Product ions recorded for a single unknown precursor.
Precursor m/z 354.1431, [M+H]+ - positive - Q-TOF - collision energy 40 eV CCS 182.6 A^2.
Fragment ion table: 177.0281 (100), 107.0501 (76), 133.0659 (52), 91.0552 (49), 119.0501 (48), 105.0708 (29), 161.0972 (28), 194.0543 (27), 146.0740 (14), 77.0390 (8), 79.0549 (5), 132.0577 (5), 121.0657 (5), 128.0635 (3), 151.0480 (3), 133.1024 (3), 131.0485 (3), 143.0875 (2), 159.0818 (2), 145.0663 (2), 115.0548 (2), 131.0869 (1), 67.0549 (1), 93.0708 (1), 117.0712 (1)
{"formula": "C17H18F3N3O2", "groups": "amide, benzene ring, pyrazole, trifluoromethyl", "smiles": "O=C(NCc1ccccc1OC1CCC1)c1cnn(CC(F)(F)F)c1"}
